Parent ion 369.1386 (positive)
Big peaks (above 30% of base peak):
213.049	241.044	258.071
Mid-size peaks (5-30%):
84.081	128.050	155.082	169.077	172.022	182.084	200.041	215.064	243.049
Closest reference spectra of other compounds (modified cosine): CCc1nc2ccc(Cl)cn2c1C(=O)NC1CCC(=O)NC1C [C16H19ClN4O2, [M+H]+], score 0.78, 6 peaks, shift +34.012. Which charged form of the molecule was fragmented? [M+H]+. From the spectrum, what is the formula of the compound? C19H20N4O2S. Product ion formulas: 258.071 C13H12N3OS+; 241.044 C13H9N2OS+; 215.064 C12H11N2S+; 213.049 C12H9N2S+; 200.041 C11H8N2S+; 155.082 C7H11N2O2+; 84.081 C5H10N+. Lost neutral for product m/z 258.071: C6H9NO. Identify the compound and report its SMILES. Cc1nn(-c2ccccc2)c2sc(C(=O)NC3CCCCNC3=O)cc12. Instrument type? Bruker timsTOF Pro 2. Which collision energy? 40 eV. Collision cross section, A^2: 195.8.
